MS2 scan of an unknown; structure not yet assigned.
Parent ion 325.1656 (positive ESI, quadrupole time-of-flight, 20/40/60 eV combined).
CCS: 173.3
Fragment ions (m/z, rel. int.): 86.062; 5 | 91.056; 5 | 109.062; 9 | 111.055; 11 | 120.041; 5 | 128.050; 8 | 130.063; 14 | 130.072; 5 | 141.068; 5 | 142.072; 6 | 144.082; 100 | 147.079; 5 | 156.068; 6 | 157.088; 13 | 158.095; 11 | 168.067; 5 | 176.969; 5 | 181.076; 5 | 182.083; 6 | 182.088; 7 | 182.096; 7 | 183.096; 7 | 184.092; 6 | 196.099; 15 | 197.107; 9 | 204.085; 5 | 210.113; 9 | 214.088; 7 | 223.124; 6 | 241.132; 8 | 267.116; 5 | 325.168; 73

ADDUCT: [M+H]+
NEUTRAL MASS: 324.1586
FRAGMENTS: 196.099 C13H12N2+; 158.095 C11H12N+; 157.088 C11H11N+; 144.082 C10H10N+; 111.055 C5H7N2O+
FORMULA: C18H20N4O2
RDBE: 11
GROUPS: alcohol, tertiary amine, benzene ring, pyridine, pyrrolidine
SMILES: Cc1cc(CN2CC(O)CC2c2nc(C)no2)c2ccccc2n1
